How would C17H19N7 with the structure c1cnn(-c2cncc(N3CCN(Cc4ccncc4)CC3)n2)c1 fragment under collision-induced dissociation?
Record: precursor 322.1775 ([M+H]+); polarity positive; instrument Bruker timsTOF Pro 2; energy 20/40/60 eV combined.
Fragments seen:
80.050:33 92.050:10 106.066:8 120.056:4 133.077:5 145.051:4 147.067:6 161.081:4 162.078:8 174.079:7 188.094:37 202.110:3 214.110:12 228.113:4 243.136:17 322.179:100
Collision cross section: 166.4
